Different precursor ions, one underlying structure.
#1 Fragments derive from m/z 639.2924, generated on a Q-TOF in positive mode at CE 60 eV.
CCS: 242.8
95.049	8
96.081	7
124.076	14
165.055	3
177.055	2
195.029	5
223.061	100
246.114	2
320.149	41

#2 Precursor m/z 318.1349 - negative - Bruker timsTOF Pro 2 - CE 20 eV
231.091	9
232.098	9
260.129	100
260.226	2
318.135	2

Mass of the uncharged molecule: 319.1426 from 639.2924 as [2M+H]+, 319.1422 from 318.1349 as [M-H]-.
{"formula": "C17H21NO5", "fragments": "from the [2M+H]+ precursor, 320.149 C17H22NO5+; 223.061 C11H11O5+; 124.076 C7H10NO+; 96.081 C6H10N+; 95.049 C6H7O+", "smiles": "C=C1CCN(C(=O)c2ccc(OCC(=O)O)c(OCC)c2)CC1", "name": "2-[2-ethoxy-4-(4-methylidenepiperidine-1-carbonyl)phenoxy]acetic acid"}
